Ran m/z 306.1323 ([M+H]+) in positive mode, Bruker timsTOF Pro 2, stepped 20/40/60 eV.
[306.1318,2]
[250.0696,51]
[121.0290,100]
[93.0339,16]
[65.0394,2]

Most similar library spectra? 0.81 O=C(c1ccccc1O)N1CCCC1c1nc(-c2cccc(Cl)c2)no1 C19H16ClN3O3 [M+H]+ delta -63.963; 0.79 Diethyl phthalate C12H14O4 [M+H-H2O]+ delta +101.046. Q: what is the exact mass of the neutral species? 305.1239. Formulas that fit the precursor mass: C17H20FNOS (+0.2 ppm), C14H18F3NO3 (+3.8 ppm), C20H19NS (+3.9 ppm), C9H21F2N3O4S (+9.6 ppm); 33 CHNOPSFCl formulas within 10 ppm. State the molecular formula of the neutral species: C14H18F3NO3. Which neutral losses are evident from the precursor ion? C4H8 (butene) to 250.0696. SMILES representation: CC(C)(C)Oc1ccc(C(=O)NCC(O)C(F)(F)F)cc1.
